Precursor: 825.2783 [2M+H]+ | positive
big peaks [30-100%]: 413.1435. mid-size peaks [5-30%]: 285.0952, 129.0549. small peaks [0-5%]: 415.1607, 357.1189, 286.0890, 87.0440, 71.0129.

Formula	C18H19F3N4O4
Smiles	C1COC(CC(=O)N2CCC(c3nc(-c4ccccn4)no3)(C(F)(F)F)C2)OC1
Instrument	Bruker timsTOF Pro 2
Collision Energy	40 eV
Ccs	262.4
